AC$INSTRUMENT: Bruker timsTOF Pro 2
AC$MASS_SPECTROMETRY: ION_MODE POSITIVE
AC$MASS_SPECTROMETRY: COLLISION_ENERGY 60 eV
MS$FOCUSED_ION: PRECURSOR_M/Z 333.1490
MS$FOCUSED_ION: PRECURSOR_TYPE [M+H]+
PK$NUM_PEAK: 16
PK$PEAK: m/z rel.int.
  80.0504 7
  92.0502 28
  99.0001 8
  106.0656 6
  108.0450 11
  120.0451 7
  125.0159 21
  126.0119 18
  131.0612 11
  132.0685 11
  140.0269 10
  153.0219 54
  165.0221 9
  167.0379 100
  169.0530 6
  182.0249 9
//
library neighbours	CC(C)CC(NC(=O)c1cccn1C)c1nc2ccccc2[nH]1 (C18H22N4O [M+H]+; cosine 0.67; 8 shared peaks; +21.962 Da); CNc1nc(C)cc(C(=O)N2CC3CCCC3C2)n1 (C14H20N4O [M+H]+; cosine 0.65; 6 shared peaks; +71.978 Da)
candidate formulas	C17H21ClN4O (+4.0 ppm), C12H27ClFN2O3P (-4.4 ppm), C10H26FN4O3PS (-9.0 ppm), C17H18F2N4O (-9.5 ppm); 56 CHNOPSFCl formulas within 10 ppm
formula	C17H21ClN4O
precursor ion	C17H22ClN4O+
name	N-[3-chloro-2-(dimethylamino)phenyl]-6-[(dimethylamino)methyl]pyridine-3-carboxamide
smiles	CN(C)Cc1ccc(C(=O)Nc2cccc(Cl)c2N(C)C)cn1
